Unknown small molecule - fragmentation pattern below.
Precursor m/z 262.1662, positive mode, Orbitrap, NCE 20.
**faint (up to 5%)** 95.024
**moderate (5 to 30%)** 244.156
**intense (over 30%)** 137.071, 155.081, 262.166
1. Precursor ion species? [M+H]+
2. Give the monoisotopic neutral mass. 261.1590
3. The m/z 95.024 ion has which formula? C4H3N2O+
4. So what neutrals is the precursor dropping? H2O (water) to 244.156
5. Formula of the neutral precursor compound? C13H19N5O
6. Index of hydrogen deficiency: 7
7. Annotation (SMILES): CCc1nn(C)cc1NC(=O)c1ccn(C(C)C)n1
